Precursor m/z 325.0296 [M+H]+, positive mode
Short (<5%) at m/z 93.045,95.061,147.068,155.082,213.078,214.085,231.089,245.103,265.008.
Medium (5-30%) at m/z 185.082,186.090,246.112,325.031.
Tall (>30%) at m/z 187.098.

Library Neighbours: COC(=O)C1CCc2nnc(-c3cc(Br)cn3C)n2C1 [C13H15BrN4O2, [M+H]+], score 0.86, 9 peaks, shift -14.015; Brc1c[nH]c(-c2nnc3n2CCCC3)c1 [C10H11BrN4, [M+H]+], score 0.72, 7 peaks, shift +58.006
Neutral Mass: 324.0222
Formula: C12H13BrN4O2
Fragments: 246.112 C12H14N4O2+, 187.098 C10H11N4+, 185.082 C10H9N4+
Neutral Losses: Br (a bromine radical) to 246.112
Groups: ester, methoxy, aryl bromide
Smiles: COC(=O)C1CCn2c(nnc2-c2cc(Br)c[nH]2)C1
Instrument: Bruker timsTOF Pro 2
Collision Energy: 40 eV
Ccs: 166.4
